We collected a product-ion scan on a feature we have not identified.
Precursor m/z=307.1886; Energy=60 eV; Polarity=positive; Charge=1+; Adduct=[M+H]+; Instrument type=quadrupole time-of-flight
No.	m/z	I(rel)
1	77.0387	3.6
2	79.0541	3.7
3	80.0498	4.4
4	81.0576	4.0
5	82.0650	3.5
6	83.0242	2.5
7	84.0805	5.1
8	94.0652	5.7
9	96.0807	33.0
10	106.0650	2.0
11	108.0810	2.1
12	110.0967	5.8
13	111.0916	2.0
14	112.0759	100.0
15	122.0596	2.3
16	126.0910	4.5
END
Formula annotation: C14H22N6O2
What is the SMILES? C1N(Cc2ncnn2CC)CCCC1(O)Cc1nc(C)no1
